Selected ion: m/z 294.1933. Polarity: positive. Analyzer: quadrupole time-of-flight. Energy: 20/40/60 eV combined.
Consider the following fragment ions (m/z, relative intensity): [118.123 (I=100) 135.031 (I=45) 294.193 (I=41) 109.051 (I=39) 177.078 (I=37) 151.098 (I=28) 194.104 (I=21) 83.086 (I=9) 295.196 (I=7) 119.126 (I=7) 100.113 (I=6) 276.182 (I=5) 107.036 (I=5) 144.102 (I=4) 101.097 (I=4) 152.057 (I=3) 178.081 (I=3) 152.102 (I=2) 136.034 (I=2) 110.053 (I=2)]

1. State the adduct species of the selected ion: [M+H]+
2. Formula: C14H23N5O2
3. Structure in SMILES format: CC(C)n1cc(C#N)c(NC(=O)NC(CO)C(C)(C)C)n1
4. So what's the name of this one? 1-[4-cyano-1-(propan-2-yl)-1H-pyrazol-3-yl]-3-[(2S)-1-hydroxy-3,3-dimethylbutan-2-yl]urea
